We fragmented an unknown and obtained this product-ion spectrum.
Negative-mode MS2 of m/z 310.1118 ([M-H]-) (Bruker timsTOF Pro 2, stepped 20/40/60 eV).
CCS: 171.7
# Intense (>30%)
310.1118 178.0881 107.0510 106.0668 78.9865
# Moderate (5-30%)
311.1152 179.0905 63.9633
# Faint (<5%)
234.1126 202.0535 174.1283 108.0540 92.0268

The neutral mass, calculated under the [M-H]- assumption, is 310.1118 + 1.0073 = 311.1191 Da.
formula_candidates=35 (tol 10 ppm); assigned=C15H21NO4S; error=-0.2 ppm; rdbe=6
Working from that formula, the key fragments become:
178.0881 C10H12NO2-, loss of C5H8O2S
174.1283 C12H16N-, loss of C3H4O4S
107.0510 C7H7O-, loss of C8H13NO3S
106.0668 C7H8N-, loss of C8H12O4S
78.9865 CH3O2S-, loss of C14H17NO2
63.9633 O2S-, loss of C15H20NO2
Best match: Cc1cccc(OC(C)C(=O)NC2(C)CCS(=O)(=O)C2)c1 [C15H21NO4S]
